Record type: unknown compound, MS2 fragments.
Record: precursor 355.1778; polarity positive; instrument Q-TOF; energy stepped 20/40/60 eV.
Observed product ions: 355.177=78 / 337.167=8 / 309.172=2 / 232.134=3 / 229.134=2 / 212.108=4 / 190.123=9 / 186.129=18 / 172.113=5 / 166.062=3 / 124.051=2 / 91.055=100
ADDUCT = [M+H]+
NEUTRAL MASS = 354.1692
PRECURSOR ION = C19H23N4O3+
FRAGMENTS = 337.167 C19H21N4O2+; 190.123 C12H16NO+; 186.129 C13H16N+; 172.113 C12H14N+; 91.055 C7H7+
NEUTRAL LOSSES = H2O (water) to 337.167
DIAGNOSTIC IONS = 91.055 = benzyl/tropylium
FORMULA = C19H22N4O3
RDBE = 11
GROUPS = alcohol; tertiary amine; benzene ring; piperidine
SMILES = Cc1nc(-c2noc(CC3(O)CCCN(Cc4ccccc4)C3)n2)co1
